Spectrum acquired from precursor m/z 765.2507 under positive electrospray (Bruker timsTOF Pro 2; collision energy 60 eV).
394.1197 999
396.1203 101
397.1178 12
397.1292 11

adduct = [2M+Na]+
formula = C19H21N3O3S
fragments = 394.1197 C19H21N3NaO3S+
